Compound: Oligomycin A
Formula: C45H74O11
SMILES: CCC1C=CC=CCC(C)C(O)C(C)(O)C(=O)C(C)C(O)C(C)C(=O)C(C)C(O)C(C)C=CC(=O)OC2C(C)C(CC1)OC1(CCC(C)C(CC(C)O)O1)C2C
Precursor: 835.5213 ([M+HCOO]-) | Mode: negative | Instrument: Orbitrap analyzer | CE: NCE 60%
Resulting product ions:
strong (>30%): 81.034 [C5H5O-] 109.029 [C6H5O2-] 113.060 [C6H9O2-]
medium (5-30%): 57.034 [C3H5O-] 68.998 [C3HO2-] 71.013 [C3H3O2-] 101.060 [C5H9O2-]
